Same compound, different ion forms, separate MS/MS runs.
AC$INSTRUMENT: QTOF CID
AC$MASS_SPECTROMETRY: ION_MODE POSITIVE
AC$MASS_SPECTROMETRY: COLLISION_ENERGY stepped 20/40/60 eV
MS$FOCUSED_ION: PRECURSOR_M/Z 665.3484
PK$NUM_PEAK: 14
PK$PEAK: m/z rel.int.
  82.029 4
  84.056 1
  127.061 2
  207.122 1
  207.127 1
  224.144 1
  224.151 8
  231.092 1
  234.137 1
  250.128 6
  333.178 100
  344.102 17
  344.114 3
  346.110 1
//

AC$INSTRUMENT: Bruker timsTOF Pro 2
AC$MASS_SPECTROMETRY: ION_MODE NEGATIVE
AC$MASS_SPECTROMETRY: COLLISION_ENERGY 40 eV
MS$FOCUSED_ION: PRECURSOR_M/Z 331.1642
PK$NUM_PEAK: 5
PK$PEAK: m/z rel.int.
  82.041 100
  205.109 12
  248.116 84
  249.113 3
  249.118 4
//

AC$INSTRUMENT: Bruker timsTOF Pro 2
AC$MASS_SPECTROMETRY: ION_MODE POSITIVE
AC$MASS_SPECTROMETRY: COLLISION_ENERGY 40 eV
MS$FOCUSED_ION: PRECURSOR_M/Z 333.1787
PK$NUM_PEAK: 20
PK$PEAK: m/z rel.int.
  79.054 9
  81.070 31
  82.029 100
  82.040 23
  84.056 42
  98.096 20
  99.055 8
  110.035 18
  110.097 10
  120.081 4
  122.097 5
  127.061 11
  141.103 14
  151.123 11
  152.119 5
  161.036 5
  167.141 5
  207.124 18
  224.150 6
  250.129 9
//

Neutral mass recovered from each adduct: 332.1706 from 665.3484 as [2M+H]+, 332.1715 from 331.1642 as [M-H]-, 332.1714 from 333.1787 as [M+H]+.
{"formula": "C14H20N8O2", "fragments": "from the [2M+H]+ precursor, 333.178 C14H21N8O2+, 224.151 C10H18N5O+, 82.029 C4H4NO+", "smiles": "Cn1nncc1C(=O)NC1CCCCC1NC(=O)c1cnnn1C"}
